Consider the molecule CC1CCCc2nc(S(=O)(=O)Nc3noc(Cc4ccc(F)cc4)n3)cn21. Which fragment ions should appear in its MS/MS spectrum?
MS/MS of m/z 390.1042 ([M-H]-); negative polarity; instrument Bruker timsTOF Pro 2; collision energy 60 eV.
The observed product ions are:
80.0381 29
103.9682 43
135.0250 29
135.0932 999
199.0550 76
223.0296 77
224.0383 23
239.0620 139
Ion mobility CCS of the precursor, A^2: 195.3
